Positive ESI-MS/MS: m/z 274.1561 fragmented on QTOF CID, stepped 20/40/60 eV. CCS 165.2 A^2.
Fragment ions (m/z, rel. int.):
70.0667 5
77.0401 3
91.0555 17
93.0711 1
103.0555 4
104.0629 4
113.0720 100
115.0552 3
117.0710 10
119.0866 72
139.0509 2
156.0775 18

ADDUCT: [M+H]+
CANDIDATE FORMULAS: C12H20FN3O3 (-0.2 ppm), C8H19N9S (+1.5 ppm), C15H19N3O2 (+4.0 ppm), C9H21F2N3O4 (-4.4 ppm), C10H20ClN7 (+7.1 ppm); 14 CHNOPSFCl formulas within 10 ppm
FORMULA: C15H19N3O2
FRAGMENTS: 156.0775 C6H10N3O2+, 119.0866 C9H11+, 113.0720 C5H9N2O+
DIAGNOSTIC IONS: 91.0555 = benzyl/tropylium, 77.0401 = phenyl
GROUPS: urea; benzene ring
SMILES: Cc1ccccc1C(C)NC(=O)Nc1nc(C)c(C)o1
